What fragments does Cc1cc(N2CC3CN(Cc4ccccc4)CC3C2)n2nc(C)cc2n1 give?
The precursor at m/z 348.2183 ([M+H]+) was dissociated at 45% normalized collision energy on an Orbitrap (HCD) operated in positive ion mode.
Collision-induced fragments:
Dominant (over 30%): [148.087 [C8H10N3+], 91.054 [C7H7+]]
Intermediate (5 to 30%): [120.081 [C8H10N+], 348.219 [C21H26N5+], 134.096 [C9H12N+], 215.130 [C12H15N4+], 44.049 [C2H6N+]]
Minor (up to 5%): [158.097 [C11H12N+], 201.139 [C13H17N2+], 81.070 [C6H9+], 96.081 [C6H10N+], 214.121 [C12H14N4+], 175.098 [C9H11N4+], 213.114 [C12H13N4+], 82.065 [C5H8N+], 58.065 [C3H8N+]]
